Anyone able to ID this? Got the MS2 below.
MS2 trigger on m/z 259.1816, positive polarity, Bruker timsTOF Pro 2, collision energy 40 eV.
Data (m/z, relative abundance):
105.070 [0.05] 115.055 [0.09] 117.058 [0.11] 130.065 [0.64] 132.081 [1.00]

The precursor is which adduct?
[M+H]+
neutral_monoisotopic_mass:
258.1732
What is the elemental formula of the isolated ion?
C16H23N2O+
Note: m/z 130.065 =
C9H8N+
Formula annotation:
C16H22N2O
Total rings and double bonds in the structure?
7
Please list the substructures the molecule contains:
amide; secondary amine; benzene ring
Any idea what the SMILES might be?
CC(CC1CC1)NC(=O)C1Cc2ccccc2CN1
Q: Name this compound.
N-(1-cyclopropylpropan-2-yl)-1,2,3,4-tetrahydroisoquinoline-3-carboxamide
